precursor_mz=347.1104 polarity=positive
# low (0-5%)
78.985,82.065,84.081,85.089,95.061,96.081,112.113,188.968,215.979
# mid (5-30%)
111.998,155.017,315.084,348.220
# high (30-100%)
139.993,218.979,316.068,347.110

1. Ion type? [M+H]+
2. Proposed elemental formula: C14H22N2O4S2
3. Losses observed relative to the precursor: CH5N (methylamine) to 316.068
4. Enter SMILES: CNCC1CCN(S(=O)(=O)c2c(C)csc2C(=O)OC)CC1
5. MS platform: Bruker timsTOF Pro 2
6. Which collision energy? 20/40/60 eV combined
7. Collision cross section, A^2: 171.4
